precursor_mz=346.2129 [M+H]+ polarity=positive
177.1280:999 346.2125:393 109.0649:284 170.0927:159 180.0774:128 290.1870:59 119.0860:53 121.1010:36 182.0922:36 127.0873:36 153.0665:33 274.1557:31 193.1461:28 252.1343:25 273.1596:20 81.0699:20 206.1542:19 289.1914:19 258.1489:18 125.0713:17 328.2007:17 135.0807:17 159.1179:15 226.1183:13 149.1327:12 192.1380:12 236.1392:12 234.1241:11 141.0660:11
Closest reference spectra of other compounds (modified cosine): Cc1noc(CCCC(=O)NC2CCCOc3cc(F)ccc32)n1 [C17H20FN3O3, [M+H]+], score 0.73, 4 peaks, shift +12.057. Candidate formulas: C19H27N3O3 (+1.1 ppm), C17H29F2N3S (+1.7 ppm), C17H32NO4P (-3.7 ppm), C12H24FN9O2 (+5.6 ppm), C16H31N3O3S (-8.7 ppm); 26 CHNOPSFCl formulas within 10 ppm. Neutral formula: C19H27N3O3. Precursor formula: C19H28N3O3+. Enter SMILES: CCc1ccc(C2CCCCCN2Cc2cc(=O)n(C)c(=O)n2C)o1. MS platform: Bruker timsTOF Pro 2. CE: 20 eV. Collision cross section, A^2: 183.4.
